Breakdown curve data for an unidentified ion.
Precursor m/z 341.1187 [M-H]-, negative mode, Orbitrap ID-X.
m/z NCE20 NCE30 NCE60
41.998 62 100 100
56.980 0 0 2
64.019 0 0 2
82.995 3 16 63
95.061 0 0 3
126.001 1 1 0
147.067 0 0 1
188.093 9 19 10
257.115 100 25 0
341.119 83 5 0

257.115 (C12H13N6O-) is most intense at low collision energy but is overtaken by 41.998 (CNO-) at high collision energy.
Question: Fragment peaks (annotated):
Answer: 257.115 C12H13N6O-, 188.093 C9H10N5-, 82.995 C4H3S-, 41.998 CNO-
Question: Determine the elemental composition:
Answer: C16H18N6OS
Question: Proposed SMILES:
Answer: Cc1cc(C)n(-c2ccc(NCCNC(=O)c3cccs3)nn2)n1
